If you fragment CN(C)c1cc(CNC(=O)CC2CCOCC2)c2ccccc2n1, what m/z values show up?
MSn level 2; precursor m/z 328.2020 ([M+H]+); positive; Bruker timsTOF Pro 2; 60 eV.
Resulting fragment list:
83.050 : 19 = C5H7O+
115.055 : 30
129.064 : 27
130.066 : 44 = C9H8N+
142.066 : 36 = C10H8N+
143.074 : 31 = C10H9N+
144.080 : 24 = C10H10N+
156.076 : 31
157.085 : 59
169.077 : 22 = C11H9N2+
170.084 : 42 = C11H10N2+
171.091 : 36 = C11H11N2+
173.108 : 73 = C11H13N2+
200.119 : 100 = C12H14N3+
